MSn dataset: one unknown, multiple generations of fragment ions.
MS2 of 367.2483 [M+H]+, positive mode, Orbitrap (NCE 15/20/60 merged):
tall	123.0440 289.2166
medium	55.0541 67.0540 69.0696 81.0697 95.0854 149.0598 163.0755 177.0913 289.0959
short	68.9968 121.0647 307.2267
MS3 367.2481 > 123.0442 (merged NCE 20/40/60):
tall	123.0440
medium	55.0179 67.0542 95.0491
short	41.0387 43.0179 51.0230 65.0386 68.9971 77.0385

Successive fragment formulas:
C21H35O5+ -(C14H28O3)-> C7H7O2+
- Which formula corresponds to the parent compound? C21H34O5
- What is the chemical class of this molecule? Fatty Acyls / Fatty alcohols
- SMILES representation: CC(=O)OC(CCCCCCCCCC(C)O)Cc1cc(O)cc(O)c1
